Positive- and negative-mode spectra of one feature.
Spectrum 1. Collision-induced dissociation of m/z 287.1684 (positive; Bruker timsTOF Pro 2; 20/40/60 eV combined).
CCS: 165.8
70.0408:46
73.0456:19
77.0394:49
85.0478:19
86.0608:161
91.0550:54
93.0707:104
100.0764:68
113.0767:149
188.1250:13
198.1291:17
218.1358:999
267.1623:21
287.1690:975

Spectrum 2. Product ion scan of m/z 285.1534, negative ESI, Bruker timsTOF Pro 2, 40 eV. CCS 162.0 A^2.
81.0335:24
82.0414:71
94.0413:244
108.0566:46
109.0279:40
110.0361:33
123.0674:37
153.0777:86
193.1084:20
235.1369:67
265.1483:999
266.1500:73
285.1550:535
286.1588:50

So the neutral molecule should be 286.1611 from 287.1684 as [M+H]+; 286.1607 from 285.1534 as [M-H]-.
Formula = C13H20F2N4O
Fragments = from the [M+H]+ precursor, 218.1358 C11H18F2NO+; 113.0767 C7H10F+; 100.0764 C5H10NO+; 86.0608 C4H8NO+; 70.0408 C2H4N3+
Smiles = FC1(F)CCC(CN2CCOCC2c2nc[nH]n2)CC1
